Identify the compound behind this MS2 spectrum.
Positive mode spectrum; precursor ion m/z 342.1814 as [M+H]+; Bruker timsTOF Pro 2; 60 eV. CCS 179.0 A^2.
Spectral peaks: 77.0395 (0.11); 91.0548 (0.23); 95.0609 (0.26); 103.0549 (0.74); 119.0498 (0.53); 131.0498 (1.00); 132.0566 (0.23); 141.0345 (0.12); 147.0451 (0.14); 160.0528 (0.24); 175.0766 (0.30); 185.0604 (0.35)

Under [M+H]+, neutral M equals 342.1814 - 1.0073 = 341.1741 Da.
With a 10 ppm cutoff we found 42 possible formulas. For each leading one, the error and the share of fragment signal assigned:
C19H23N3O3 +0.5 ppm, 97%
C16H24FN3O4 -2.8 ppm, 86%
C14H24ClN7O +3.0 ppm, 95%
C13H24N7O2P +3.6 ppm, 89%
C12H20FN9O2 +5.1 ppm, 86%
Fragment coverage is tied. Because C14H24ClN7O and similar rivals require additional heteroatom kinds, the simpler C19H23N3O3 is chosen (+0.5 ppm; RDBE 10).
The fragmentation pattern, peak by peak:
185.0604 C12H9O2+, loss of C7H15N3O
175.0766 C11H11O2+, loss of C8H13N3O
131.0498 C9H7O+, loss of C10H17N3O2
119.0498 C8H7O+, loss of C11H17N3O2
103.0549 C8H7+, loss of C11H17N3O3
95.0609 C5H7N2+, loss of C14H17NO3
91.0548 C7H7+, loss of C12H17N3O3; benzyl/tropylium
Structural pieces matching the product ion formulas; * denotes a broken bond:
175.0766 *C1CC1c1ccc2c(c1)OCCO2
95.0609 *Cc1cn[nH]c1C
Which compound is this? 2-(2,3-dihydro-1,4-benzodioxin-6-yl)-N-[3-(5-methyl-1H-pyrazol-4-yl)propyl]cyclopropane-1-carboxamide, C19H23N3O3, SMILES Cc1[nH]ncc1CCCNC(=O)C1CC1c1ccc2c(c1)OCCO2.
